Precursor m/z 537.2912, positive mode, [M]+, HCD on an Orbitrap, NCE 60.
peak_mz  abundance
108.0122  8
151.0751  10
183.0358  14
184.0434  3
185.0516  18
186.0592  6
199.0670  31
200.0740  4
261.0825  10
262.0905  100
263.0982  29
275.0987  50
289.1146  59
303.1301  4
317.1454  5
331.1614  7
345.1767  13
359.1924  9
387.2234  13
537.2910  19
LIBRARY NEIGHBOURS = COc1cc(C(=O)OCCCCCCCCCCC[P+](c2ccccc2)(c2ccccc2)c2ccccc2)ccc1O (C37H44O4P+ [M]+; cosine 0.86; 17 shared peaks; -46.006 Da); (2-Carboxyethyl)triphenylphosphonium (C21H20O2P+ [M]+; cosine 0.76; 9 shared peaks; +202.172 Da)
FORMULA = C36H42O2P+
FRAGMENTS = 289.1146 C20H18P+, 275.0987 C19H16P+, 263.0982 C18H16P+, 262.0905 C18H15P+, 199.0670 C13H12P+
SMILES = CC1=C(C)C(=O)C(CCCCCCCCCC[P+](c2ccccc2)(c2ccccc2)c2ccccc2)=CC1=O
NAME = SKQ-1 ion
